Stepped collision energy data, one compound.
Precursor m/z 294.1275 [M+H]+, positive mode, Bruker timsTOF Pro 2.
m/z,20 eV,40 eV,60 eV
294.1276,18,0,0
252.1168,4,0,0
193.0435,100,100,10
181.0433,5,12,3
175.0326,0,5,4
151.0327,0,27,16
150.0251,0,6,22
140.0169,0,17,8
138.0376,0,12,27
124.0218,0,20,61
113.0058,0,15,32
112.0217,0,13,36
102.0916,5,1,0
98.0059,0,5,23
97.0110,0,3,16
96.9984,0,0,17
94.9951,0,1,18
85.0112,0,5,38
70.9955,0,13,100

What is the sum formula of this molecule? C14H19N3O2S. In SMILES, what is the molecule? O=C(C)N(CCc1nc(-c2cnoc2C)cs1)C(C)C.
